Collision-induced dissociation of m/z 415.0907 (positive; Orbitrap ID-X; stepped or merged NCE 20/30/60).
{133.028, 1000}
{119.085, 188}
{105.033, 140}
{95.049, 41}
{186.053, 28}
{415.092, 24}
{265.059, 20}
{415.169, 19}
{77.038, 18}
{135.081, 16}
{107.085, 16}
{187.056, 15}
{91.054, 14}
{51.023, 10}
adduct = [M+H]+
formula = C21H13F3N2O4
precursor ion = C21H14F3N2O4+
fragments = 133.028 C8H5O2+, 105.033 C7H5O+, 95.049 C6H7O+
class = Benzofuranones
smiles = O=C1OC(OC(=O)c2cccnc2Nc2cccc(C(F)(F)F)c2)c2ccccc21
name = Talniflumate
